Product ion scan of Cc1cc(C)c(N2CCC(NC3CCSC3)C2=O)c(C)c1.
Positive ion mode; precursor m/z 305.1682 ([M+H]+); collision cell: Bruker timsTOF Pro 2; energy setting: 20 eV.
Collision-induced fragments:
# Mass	abundance [%]	Ion
219.150	100	C13H19N2O+
305.169	39	C17H25N2OS+
87.027	37	C4H7S+
148.112	11	C10H14N+
Ion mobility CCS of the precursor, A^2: 178.8
